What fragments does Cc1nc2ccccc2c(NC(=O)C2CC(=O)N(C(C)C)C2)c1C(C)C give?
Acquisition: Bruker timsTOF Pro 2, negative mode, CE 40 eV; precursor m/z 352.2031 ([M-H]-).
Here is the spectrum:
"m/z","rel_int","Ion"
"98.025","3","C4H4NO2-"
"112.077","6","C6H10NO-"
"140.071","7","C7H10NO2-"
"197.108","5","C13H13N2-"
"199.124","100","C13H15N2-"
"209.071","3","C13H9N2O-"
"211.087","3","C13H11N2O-"
"238.074","4","C14H10N2O2-"
"249.138","3","C17H17N2-"
"280.122","7","C17H16N2O2-"
"281.129","17","C17H17N2O2-"
"352.205","86","C21H26N3O2-"
Collision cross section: 191.8
